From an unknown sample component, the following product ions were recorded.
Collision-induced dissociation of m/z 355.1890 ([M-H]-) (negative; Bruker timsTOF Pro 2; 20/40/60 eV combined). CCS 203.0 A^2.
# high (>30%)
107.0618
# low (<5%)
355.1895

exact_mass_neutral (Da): 356.1961. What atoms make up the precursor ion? C18H23N6O2-. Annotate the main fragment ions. 107.0618 C6H7N2-. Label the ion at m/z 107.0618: C6H7N2-. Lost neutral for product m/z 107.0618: C12H16N4O2. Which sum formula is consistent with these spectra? C18H24N6O2. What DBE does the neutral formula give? 10. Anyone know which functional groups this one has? urea, pyridine, piperidine. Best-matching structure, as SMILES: CCn1ccnc(N2CCC(NC(=O)Nc3ccnc(C)c3)CC2)c1=O.
